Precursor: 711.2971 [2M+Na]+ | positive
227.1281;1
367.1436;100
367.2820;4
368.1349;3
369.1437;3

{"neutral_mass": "344.1536", "formula": "C19H21FN2O3", "rdbe": "10", "instrument": "Bruker timsTOF Pro 2", "collision_energy": "60 eV", "ccs": "254.8"}
